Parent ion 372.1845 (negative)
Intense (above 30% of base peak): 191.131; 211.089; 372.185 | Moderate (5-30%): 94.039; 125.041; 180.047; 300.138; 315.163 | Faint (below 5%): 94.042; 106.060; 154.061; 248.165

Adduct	[M-H]-
Neutral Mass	373.1914
Candidate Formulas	C19H24FN5O2 (+1.0 ppm), C18H29ClFN3O2 (-3.9 ppm), C19H29F2NO2S (+8.2 ppm); 55 CHNOPSFCl formulas within 10 ppm
Formula	C19H24FN5O2
Precursor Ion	C19H23FN5O2-
Smiles	COc1ccc(CNC(=O)N(C)C2CCCN(c3cccnn3)C2)cc1F
Instrument	Bruker timsTOF Pro 2
Collision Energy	20 eV
Ccs	191.8
